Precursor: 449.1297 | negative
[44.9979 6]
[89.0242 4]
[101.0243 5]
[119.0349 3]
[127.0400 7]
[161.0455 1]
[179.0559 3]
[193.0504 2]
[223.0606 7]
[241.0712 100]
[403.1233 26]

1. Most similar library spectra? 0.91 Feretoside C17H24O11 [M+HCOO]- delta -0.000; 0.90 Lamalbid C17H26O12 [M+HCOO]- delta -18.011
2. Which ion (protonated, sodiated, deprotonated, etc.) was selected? [M+HCOO]-
3. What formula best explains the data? C17H24O11
4. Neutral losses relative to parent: CH2O2 (formic acid from the adduct) to 403.1233
5. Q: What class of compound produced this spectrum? Terpene glycosides
6. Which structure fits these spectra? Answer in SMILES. COC(=O)C1=COC(OC2OC(CO)C(O)C(O)C2O)C2C1C=CC2(O)CO
7. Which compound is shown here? Gardenoside
8. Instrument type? Orbitrap ID-X
9. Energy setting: 20% (normalized)
